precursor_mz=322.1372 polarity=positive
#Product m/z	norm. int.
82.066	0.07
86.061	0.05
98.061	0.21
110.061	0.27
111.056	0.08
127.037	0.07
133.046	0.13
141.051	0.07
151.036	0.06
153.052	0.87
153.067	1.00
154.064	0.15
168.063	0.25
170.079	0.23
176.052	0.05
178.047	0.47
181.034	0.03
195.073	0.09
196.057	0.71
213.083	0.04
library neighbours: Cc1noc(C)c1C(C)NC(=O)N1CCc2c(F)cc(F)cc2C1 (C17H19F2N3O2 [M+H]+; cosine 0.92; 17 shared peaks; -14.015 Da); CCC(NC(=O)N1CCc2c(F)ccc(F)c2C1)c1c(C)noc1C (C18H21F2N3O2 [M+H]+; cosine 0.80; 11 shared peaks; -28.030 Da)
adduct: [M+H]+
neutral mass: 321.1289
formula: C16H17F2N3O2
precursor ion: C16H18F2N3O2+
smiles: Cc1noc(C)c1CNC(=O)N1CCc2c(F)ccc(F)c2C1
instrument: Bruker timsTOF Pro 2
collision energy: 40 eV
ccs: 175.9
